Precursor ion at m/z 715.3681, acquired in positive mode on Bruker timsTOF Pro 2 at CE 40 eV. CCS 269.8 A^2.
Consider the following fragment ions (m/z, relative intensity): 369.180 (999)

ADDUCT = [2M+Na]+
FORMULA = C19H26N2O4
RDBE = 8
